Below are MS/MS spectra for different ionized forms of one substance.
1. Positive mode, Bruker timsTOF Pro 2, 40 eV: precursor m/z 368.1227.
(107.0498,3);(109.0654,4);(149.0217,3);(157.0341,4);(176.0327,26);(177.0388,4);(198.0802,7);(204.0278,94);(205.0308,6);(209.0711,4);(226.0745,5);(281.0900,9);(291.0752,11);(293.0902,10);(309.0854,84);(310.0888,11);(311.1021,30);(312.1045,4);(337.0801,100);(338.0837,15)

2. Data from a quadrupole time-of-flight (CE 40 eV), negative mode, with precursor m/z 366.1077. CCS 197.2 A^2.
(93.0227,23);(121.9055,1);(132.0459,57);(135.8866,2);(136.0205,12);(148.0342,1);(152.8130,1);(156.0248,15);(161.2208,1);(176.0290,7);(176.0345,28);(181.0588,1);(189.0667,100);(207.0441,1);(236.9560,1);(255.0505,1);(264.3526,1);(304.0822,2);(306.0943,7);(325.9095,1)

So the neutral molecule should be 367.1154 from 368.1227 as [M+H]+, 367.1150 from 366.1077 as [M-H]-.
formula	C17H16F3N3O3
fragments	from the [M-H]- precursor, 189.0667 C10H9N2O2-; 136.0205 C7H3FNO-; 132.0459 C8H6NO-
smiles	CNC(=O)c1ccc(C)c(NC(=O)c2ccnc(OCC(F)(F)F)c2)c1
name	N-[2-methyl-5-(methylcarbamoyl)phenyl]-2-(2,2,2-trifluoroethoxy)pyridine-4-carboxamide
